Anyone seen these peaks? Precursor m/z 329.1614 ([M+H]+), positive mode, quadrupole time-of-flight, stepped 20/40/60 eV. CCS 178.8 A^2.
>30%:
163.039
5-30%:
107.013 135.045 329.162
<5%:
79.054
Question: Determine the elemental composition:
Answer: C17H20N4O3
Question: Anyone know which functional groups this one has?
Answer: amide, benzene ring, piperidine
Question: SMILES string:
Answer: Cn1cnnc1C1CCN(C(=O)c2ccc3c(c2)OCCO3)CC1
